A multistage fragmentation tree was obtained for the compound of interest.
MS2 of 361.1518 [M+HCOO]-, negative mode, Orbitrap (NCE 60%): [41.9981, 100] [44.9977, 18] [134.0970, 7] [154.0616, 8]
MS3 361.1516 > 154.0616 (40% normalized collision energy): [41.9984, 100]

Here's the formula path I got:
C17H21N4O5- -(C11H13NO3)-> C6H8N3O2-
FORMULA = C16H20N4O3
SMILES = CCc1ccc(NC(=O)NCc2cn(C)c(=O)[nH]c2=O)cc1C
